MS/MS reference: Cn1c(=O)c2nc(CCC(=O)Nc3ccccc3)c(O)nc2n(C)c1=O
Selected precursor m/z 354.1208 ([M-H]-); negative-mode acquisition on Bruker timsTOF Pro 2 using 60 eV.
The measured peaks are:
92.049|5 [C6H6N-]  137.023|4  148.002|3  149.035|3  160.051|3  163.026|9 [C6H3N4O2-]  163.038|3  176.046|13 [C8H6N3O2-]  177.041|18 [C7H5N4O2-]  190.049|3  202.049|3  205.037|100 [C8H5N4O3-]  217.073|4 [C10H9N4O2-]  219.051|11 [C9H7N4O3-]  220.060|29  233.068|38 [C10H9N4O3-]
